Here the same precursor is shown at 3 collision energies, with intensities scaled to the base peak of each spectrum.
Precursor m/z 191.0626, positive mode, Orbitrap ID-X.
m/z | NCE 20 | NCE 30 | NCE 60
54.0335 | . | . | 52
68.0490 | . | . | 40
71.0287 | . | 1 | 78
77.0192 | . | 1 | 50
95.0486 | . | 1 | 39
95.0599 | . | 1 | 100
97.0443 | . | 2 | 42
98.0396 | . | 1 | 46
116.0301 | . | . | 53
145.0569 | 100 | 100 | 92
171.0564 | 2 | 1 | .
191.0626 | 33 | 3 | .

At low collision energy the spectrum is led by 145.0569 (C6H7F2N2+); at high energy, 95.0599 (C5H7N2+) takes over.
adduct	[M+H]+
fragments	145.0569 C6H7F2N2+; 116.0301 C5H4F2N+; 98.0396 C5H5FN+; 95.0599 C5H7N2+
formula	C7H8F2N2O2
smiles	Cc1cc(C(F)F)nn1CC(=O)O
